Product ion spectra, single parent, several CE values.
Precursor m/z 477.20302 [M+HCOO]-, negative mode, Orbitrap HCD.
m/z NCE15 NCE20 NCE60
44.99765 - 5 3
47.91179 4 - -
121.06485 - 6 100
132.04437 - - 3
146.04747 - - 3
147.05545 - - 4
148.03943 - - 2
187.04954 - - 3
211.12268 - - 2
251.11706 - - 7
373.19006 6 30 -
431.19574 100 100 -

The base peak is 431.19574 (C26H27N2O4-) when the collision energy is low and 121.06485 (C8H9O-) when it is high.
Fragments	431.19574 C26H27N2O4-; 121.06485 C8H9O-
Formula	C26H28N2O4
Name	2-(2,6-dimethylphenoxy)-N-(3-{[(2,6-dimethylphenoxy)acetyl]amino}phenyl)acetamide
Smiles	Cc1cccc(C)c1OCC(=O)Nc1cccc(NC(=O)COc2c(C)cccc2C)c1
